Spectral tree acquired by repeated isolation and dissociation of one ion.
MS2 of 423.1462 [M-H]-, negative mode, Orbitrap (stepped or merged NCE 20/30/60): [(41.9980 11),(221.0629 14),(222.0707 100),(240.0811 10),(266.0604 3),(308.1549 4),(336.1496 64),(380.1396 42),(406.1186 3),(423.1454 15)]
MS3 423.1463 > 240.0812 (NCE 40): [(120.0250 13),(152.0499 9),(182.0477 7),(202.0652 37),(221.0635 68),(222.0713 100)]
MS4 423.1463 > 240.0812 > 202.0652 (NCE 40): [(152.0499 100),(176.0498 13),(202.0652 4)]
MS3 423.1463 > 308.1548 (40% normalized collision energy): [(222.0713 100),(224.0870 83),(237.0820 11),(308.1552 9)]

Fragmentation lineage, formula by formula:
C22H20FN4O4- -(C3HNO4)-> C19H19FN3-
Formula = C22H21FN4O4
Name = EiM08-22274
Smiles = NC(=O)NCCCC(NC(=O)c1cc(-c2ccc(F)cc2)nc2ccccc12)C(=O)O
